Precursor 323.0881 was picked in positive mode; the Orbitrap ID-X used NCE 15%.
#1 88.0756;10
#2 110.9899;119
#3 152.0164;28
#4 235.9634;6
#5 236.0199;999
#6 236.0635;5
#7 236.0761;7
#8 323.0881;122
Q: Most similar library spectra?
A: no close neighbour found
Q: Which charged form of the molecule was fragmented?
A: [M+H]+
Q: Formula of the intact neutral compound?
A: C15H18N2O2S2
Q: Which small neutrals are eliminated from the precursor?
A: C4H9NO (morpholine) to 236.0199
Q: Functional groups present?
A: amide, tertiary amine, morpholine, thiophene
Q: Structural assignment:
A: O=C(NCC(c1cccs1)N1CCOCC1)c1cccs1
